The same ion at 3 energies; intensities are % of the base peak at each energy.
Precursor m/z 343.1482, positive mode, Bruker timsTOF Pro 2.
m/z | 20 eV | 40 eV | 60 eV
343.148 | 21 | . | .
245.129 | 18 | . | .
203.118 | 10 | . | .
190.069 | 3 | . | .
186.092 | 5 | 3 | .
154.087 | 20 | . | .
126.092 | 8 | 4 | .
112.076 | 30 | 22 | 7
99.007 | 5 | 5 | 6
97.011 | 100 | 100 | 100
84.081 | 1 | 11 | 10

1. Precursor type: [M+H]+
2. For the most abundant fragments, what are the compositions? 245.129 C14H17N2O2+, 154.087 C8H12NO2+, 112.076 C6H10NO+, 97.011 C5H5S+, 84.081 C5H10N+
3. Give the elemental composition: C19H22N2O2S
4. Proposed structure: CC(=O)N1CCC(C(=O)N(Cc2ccsc2)c2ccccc2)CC1
